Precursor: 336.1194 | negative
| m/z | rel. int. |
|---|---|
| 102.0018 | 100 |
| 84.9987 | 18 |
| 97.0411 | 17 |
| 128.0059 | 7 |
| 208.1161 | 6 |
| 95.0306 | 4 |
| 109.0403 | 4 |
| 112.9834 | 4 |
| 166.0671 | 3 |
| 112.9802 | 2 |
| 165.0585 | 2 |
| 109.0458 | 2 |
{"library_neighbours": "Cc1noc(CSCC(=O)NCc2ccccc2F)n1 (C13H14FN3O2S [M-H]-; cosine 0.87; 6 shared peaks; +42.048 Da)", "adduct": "[M-H]-", "candidate_formulas": "C16H20FN3O2S (+1.9 ppm), C15H19N3O6 (-2.1 ppm), C12H16FN9S (+9.9 ppm); 59 CHNOPSFCl formulas within 10 ppm", "formula": "C16H20FN3O2S", "precursor_ion": "C16H19FN3O2S-", "fragments": "208.1161 C12H18NS-; 102.0018 C3H4NOS-; 97.0411 C4H5N2O-; 95.0306 C6H4F-; 84.9987 C3H3NS-", "rdbe": "8", "smiles": "Cc1noc(CSCC(=O)NC(c2ccc(F)cc2)C(C)C)n1", "instrument": "Bruker timsTOF Pro 2", "collision_energy": "40 eV", "ccs": "174.4"}
